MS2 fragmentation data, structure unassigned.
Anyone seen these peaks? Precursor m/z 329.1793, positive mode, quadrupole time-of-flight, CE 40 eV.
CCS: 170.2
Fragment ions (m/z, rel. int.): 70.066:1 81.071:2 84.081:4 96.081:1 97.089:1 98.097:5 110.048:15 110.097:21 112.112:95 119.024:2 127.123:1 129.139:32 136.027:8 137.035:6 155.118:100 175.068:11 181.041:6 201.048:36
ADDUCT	[M+H]+
NEUTRAL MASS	328.1711
PRECURSOR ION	C15H23F2N4O2+
FRAGMENTS	201.048 C8H7F2N2O2+; 155.118 C8H15N2O+; 112.112 C7H14N+
DIAGNOSTIC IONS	84.081 = tetrahydropyridinium (piperidine type)
FORMULA	C15H22F2N4O2
RDBE	6
GROUPS	tertiary amine; urea; pyridine; piperidine
SMILES	CN1CCCC(CNC(=O)Nc2cccnc2OCC(F)F)C1
